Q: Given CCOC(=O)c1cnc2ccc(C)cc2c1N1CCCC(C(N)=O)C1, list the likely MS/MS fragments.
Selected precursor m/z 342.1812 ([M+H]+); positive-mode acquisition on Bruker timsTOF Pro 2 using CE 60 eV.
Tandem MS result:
M/Z,Rel. Int.,ion
142.066,0.30,C10H8N+
144.081,0.32,C10H10N+
156.069,0.61,C10H8N2+
158.084,0.36,C10H10N2+
159.092,0.53,
171.092,1.00,C11H11N2+
185.108,0.32,C12H13N2+
225.139,0.27,C15H17N2+
CCS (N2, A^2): 180.2
